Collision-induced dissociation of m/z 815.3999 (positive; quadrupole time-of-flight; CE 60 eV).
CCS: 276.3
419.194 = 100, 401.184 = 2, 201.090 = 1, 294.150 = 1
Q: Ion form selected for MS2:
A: [2M+Na]+
Q: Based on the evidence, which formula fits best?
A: C23H28N2O4
Q: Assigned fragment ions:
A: 419.194 C23H28N2NaO4+
Q: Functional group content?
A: amide, benzene ring
Q: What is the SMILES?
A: CCN(CC(=O)Nc1ccc2c(c1)OCCO2)C(=O)CCc1ccc(C)cc1C
